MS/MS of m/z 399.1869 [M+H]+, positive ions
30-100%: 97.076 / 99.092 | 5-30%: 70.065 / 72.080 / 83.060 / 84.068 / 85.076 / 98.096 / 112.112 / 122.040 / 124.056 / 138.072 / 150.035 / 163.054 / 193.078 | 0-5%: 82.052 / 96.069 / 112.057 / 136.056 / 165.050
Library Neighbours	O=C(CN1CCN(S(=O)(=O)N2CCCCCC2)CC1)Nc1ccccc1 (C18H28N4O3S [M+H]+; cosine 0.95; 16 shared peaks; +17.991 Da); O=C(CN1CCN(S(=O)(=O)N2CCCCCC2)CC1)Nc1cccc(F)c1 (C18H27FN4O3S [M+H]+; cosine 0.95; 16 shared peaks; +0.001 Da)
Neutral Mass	398.1788
Candidate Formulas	C18H27FN4O3S (+2.1 ppm), C19H20F2N8 (+4.3 ppm), C13H22N10O5 (+5.4 ppm), C23H27FN2OS (-8.0 ppm), C15H29Cl2FN6O (+8.1 ppm); 102 CHNOPSFCl formulas within 10 ppm
Formula	C18H27FN4O3S
Precursor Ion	C18H28FN4O3S+
Fragments	99.092 C5H11N2+, 97.076 C5H9N2+, 85.076 C4H9N2+
Smiles	O=C(CN1CCN(S(=O)(=O)N2CCCCCC2)CC1)Nc1ccc(F)cc1
Instrument	Bruker timsTOF Pro 2
Collision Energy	60 eV
Ccs	200.2
